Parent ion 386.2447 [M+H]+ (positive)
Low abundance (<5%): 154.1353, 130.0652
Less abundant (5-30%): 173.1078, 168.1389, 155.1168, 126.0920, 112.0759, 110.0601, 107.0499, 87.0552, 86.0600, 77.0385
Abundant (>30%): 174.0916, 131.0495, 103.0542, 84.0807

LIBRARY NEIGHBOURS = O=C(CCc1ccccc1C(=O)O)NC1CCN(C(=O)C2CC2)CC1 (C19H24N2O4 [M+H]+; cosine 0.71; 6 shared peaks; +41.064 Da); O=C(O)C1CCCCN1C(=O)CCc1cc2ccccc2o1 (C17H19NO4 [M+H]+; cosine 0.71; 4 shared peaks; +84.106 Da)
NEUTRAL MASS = 385.2365
FORMULA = C22H31N3O3
FRAGMENTS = 174.0916 C11H12NO+, 131.0495 C9H7O+, 84.0807 C5H10N+
RDBE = 9
GROUPS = amide, lactam, benzene ring, piperidine
NAME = 1-[1-(2,2-dimethylpropanoyl)piperidine-3-carbonyl]-7-phenyl-1,4-diazepan-5-one
SMILES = CC(C)(C)C(=O)N1CCCC(C(=O)N2CCNC(=O)CC2c2ccccc2)C1
INSTRUMENT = Bruker timsTOF Pro 2
COLLISION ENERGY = 60 eV
CCS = 189.5
